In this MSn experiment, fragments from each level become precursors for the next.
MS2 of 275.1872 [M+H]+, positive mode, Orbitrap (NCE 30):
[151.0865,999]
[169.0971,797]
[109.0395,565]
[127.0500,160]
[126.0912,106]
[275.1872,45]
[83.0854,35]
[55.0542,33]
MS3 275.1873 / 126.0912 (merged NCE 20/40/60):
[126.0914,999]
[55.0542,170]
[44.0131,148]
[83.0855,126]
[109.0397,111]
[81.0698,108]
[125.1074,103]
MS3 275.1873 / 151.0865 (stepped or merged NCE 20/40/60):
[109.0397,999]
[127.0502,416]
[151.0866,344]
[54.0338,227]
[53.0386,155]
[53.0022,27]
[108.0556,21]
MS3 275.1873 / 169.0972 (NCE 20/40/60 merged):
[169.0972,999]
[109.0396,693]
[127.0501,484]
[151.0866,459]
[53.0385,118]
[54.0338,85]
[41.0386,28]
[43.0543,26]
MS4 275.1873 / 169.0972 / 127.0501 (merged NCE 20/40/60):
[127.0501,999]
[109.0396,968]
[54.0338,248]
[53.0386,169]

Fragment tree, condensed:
C15H23N4O+, minus C7H12N2 gives C8H11N2O+
{"formula": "C15H22N4O", "smiles": "Cc1cc(-c2nc(C3CCCCC3)no2)nn1C(C)C"}
